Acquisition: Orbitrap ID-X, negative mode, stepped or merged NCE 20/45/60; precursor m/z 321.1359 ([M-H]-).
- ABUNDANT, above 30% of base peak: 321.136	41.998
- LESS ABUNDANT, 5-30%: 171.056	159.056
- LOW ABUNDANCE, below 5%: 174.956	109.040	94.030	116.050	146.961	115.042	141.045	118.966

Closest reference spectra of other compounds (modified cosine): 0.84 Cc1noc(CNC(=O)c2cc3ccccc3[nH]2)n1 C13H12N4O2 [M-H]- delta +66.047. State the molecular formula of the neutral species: C18H18N4O2. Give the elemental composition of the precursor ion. C18H17N4O2-. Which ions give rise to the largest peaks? 171.056 C10H7N2O-; 159.056 C9H7N2O-; 41.998 CNO-. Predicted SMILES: Cc1ccc(=O)n(CC2CN(C(=O)c3ccc4cc[nH]c4c3)C2)n1.
